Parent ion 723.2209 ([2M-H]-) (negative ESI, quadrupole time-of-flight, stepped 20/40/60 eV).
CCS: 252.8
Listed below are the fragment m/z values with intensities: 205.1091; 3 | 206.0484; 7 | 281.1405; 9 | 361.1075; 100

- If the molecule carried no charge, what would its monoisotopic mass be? 362.1146
- Which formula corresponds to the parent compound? C17H19ClN4O3
- Major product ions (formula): 361.1075 C17H18ClN4O3-; 281.1405 C16H17N4O-; 206.0484 C10H9ClN3-; 205.1091 C10H13N4O-
- functional_groups: carboxylic acid; amide; benzene ring; piperidine; aryl chloride
- Deduced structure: CCc1nc(C(=O)N2CCCCC2C(=O)O)nn1-c1ccccc1Cl
- Known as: (2R)-1-[1-(2-chlorophenyl)-5-ethyl-1H-1,2,4-triazole-3-carbonyl]piperidine-2-carboxylic acid
